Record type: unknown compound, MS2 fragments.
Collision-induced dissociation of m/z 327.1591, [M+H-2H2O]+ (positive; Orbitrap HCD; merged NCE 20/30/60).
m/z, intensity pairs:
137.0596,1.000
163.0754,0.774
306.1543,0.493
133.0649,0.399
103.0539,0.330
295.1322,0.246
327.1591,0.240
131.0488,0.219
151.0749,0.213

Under [M+H-2H2O]+, neutral M equals 327.1591 + 35.0139 = 362.1730 Da.
Note: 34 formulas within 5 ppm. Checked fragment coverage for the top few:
C20H26O6 0.0 ppm, 87%
C13H26N6O4S -1.9 ppm, 87%
C15H27ClN4O4 +2.4 ppm, 87%
C14H27N4O5P +2.9 ppm, 87%
C13H23FN6O5 +4.3 ppm, 87%
Parsimony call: C20H26O6 (0.0 ppm, RDBE 8) beats C13H26N6O4S, which covers the fragments equally but needs more heteroatom kinds.
Top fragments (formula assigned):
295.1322 C19H19O3+, loss of methanol (CH4O)
163.0754 C10H11O2+, loss of C10H12O2
137.0596 C8H9O2+, loss of C12H14O2
133.0649 C9H9O+, loss of C11H14O3
103.0539 C8H7+, loss of C12H16O4
Can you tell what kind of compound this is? Lignans, neolignans and related compounds / Dibenzylbutane lignans
What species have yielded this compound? Vitis vinifera, Taxus wallichiana, Solanum lycopersicum, Rubia yunnanensis, among others
Solution: Secoisolariciresinol (C20H26O6), SMILES COc1cc(CC(CO)C(CO)Cc2ccc(O)c(OC)c2)ccc1O.
